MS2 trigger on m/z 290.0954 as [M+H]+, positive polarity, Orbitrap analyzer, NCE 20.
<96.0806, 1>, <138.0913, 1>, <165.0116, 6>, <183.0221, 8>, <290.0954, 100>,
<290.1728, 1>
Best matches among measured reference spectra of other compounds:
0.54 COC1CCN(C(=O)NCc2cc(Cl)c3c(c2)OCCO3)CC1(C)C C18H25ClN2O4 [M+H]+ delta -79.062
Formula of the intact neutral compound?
C14H15N3O2S
For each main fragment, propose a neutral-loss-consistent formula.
165.0116 C7H5N2OS+
Any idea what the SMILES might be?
c1(=O)c2ccsc2ncn1Cc1cc(C(C)(C)C)on1
